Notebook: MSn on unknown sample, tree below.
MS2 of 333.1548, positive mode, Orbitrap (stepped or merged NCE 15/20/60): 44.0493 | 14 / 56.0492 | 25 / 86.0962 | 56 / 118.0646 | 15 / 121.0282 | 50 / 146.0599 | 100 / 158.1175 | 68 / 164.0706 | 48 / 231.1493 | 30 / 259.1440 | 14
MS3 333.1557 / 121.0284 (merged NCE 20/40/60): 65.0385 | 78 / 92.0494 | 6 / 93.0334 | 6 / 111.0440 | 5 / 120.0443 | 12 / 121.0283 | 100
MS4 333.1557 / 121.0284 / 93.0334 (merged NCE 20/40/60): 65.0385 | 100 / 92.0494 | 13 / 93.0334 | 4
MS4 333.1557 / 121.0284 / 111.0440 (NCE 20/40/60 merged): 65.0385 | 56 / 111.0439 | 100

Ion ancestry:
C16H21N4O4+, minus C9H16N4O2 gives C7H5O2+, minus CO gives C6H5O+
Precursor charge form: [M+H]+. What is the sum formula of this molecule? C16H20N4O4. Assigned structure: CC(C)CC(NC(=O)C(C)n1nnc2ccccc2c1=O)C(=O)O.
